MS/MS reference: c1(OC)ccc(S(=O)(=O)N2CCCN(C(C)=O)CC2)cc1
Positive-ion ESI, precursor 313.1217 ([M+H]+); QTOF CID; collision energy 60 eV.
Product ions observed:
77.039/100(C6H5+) 92.026/93(C6H4O+) 99.093/39(C5H11N2+) 107.050/33(C7H7O+) 123.045/26 95.050/12(C6H7O+) 82.066/7(C5H8N+) 135.056/5 98.084/5(C5H10N2+) 79.055/4(C6H7+)
70.066/3(C4H8N+) 85.077/3(C4H9N2+) 171.011/3(C7H7O3S+) 68.050/2(C4H6N+)
